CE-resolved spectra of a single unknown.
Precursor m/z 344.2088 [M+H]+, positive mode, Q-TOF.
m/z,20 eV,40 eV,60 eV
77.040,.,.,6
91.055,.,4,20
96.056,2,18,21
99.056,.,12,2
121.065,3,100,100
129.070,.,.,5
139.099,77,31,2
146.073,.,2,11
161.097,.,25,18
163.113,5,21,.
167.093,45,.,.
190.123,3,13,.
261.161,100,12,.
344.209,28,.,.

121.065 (C8H9O+) becomes the base peak at high energy, while 261.161 (C15H21N2O2+) holds that role at low energy.
Q: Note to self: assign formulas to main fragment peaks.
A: 261.161 C15H21N2O2+; 190.123 C12H16NO+; 167.093 C7H11N4O+; 163.113 C11H15O+; 161.097 C11H13O+; 139.099 C6H11N4+; 121.065 C8H9O+; 99.056 C4H7N2O+
Q: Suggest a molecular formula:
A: C18H25N5O2
Q: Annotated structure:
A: COc1ccc(C2CCCN2C(=O)CN(C)Cc2nncn2C)cc1
